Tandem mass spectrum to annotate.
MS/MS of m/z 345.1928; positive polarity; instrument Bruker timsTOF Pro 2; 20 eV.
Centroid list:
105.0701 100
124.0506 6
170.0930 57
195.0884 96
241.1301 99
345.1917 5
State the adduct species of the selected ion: [M+H]+. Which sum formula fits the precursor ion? C18H25N4O3+. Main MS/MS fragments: 241.1301 C10H17N4O3+, 195.0884 C8H11N4O2+, 105.0701 C8H9+. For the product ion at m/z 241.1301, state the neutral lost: C8H8. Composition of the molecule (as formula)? C18H24N4O3. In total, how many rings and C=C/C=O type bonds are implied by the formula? 9. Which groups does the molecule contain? ester; amide; tertiary amine; benzene ring; pyrazole. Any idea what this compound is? ethyl 1-methyl-5-{2-[methyl(1-phenylethyl)amino]acetamido}-1H-pyrazole-4-carboxylate. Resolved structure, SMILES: CCOC(=O)c1cnn(C)c1NC(=O)CN(C)C(C)c1ccccc1.
